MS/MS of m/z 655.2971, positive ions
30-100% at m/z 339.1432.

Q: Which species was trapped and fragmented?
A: [2M+Na]+
Q: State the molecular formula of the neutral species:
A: C16H20N4O3
Q: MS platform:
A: Bruker timsTOF Pro 2
Q: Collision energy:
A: 20 eV
Q: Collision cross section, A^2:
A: 239.1
